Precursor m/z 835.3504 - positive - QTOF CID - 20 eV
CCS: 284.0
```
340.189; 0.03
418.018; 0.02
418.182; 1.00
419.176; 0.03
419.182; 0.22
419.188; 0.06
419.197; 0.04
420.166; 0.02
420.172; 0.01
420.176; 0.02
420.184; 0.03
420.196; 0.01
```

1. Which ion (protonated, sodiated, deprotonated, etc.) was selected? [2M+H]+
2. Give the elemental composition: C21H27N3O4S
3. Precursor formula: C42H55N6O8S2+
